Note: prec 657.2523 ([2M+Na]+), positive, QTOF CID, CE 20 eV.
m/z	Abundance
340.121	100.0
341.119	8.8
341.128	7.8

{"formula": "C15H19N5OS", "fragments": "340.121 C15H19N5NaOS+", "rdbe": "9"}
